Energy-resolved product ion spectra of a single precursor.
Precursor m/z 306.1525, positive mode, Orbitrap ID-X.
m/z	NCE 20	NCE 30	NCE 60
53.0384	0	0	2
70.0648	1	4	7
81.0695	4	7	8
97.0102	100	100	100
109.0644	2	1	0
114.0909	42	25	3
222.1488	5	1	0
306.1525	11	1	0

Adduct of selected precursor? [M+H]+. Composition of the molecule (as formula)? C17H23NO2S. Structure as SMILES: O=C(C1CC=CCC1)N(Cc1cccs1)C1CCOCC1.
